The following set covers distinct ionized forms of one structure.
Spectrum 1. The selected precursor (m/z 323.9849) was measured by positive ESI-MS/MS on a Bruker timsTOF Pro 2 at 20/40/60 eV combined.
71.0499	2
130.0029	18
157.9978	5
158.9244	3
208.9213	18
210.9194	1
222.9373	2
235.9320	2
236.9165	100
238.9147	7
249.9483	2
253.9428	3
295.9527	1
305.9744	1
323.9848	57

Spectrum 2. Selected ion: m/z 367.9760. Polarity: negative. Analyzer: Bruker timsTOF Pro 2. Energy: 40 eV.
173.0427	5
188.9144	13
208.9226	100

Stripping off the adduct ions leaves 322.9776 from 323.9849 as [M+H]+; 322.9778 from 367.9760 as [M+HCOO]-.
formula: C11H9BrF3NO2
fragments: from the [M+HCOO]- precursor, 208.9226 C6HBrF3-
smiles: O=C(NC1CCOC1)c1c(F)cc(Br)c(F)c1F
name: 4-bromo-2,3,6-trifluoro-N-(oxolan-3-yl)benzamide
